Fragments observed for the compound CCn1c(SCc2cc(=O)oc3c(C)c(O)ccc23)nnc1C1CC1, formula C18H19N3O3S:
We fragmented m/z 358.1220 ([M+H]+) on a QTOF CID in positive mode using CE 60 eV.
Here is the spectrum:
strong (>30%): 154.044 [C6H8N3S+] 168.060 [C7H10N3S+]
medium (5-30%): 161.060 [C10H9O2+] 115.021 151.022 96.069 95.061 110.072 [C5H8N3+] 121.066 150.014 [C6H4N3S+] 165.038 [C9H9OS+] 140.029 [C5H6N3S+]
